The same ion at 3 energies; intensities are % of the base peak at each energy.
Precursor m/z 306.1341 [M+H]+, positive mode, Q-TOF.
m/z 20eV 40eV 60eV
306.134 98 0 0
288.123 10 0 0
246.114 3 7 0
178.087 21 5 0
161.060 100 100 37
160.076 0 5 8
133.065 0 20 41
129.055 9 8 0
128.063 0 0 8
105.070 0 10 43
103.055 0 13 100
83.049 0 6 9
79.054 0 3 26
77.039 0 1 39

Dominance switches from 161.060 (C10H9O2+) to 103.055 (C8H7+) across the collision energy range.
1. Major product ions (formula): 178.087 C10H12NO2+; 161.060 C10H9O2+; 133.065 C9H9O+; 105.070 C8H9+; 103.055 C8H7+; 79.054 C6H7+; 77.039 C6H5+
2. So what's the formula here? C16H19NO5
3. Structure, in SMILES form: O=C(O)CC1(NC(=O)c2ccc3c(c2)CCOC3)CCOC1
